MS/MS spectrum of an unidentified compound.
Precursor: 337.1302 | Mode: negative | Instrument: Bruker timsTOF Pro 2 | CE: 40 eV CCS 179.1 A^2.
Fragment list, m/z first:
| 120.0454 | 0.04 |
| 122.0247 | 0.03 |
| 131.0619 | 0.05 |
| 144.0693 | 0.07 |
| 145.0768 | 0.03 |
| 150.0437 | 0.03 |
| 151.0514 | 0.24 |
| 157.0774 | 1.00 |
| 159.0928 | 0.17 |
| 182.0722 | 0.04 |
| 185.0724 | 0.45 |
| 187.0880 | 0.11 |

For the [M-H]- case the neutral comes to 337.1302 + 1.0073 = 338.1375 Da.
Even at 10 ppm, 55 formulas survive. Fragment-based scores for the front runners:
C18H18N4O3 -1.2 ppm, 100%
C13H19ClN8O +1.3 ppm, 100%
C12H19N8O2P +1.8 ppm, 100%
C11H15FN10O2 +3.3 ppm, 100%
C15H19FN4O4 -4.6 ppm, 100%
Parsimony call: C18H18N4O3 (-1.2 ppm, RDBE 12) beats C13H19ClN8O, which covers the fragments equally but needs more heteroatom kinds.
MS2 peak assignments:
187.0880 C11H11N2O-, loss of C7H6N2O2
185.0724 C11H9N2O-, loss of C7H8N2O2
159.0928 C10H11N2-, loss of C8H6N2O3
157.0774 C10H9N2-, loss of C8H8N2O3
151.0514 C7H7N2O2-, loss of C11H10N2O
Possible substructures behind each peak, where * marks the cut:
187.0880 *C(=O)CCc1nc2c(C)cccc2[nH]1
185.0724 *C(=O)CCc1nc2c(C)cccc2[nH]1
159.0928 *CCc1nc2c(C)cccc2[nH]1
157.0774 *CCc1nc2c(C)cccc2[nH]1
The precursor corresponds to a C18H18N4O3 species with structure Cc1cccc2[nH]c(CCC(=O)NCc3ccc([N+](=O)[O-])cc3)nc12.
